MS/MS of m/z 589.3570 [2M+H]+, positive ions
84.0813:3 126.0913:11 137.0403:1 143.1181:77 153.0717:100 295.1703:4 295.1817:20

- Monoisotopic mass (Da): 294.1744
- State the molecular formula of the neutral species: C16H23FN2O2
- Equivalents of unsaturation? 6
- What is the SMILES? COc1ccc(F)cc1C(C)NC1CCN(C(C)=O)CC1
- MS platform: Bruker timsTOF Pro 2
- Which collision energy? 40 eV
- CCS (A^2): 243.1
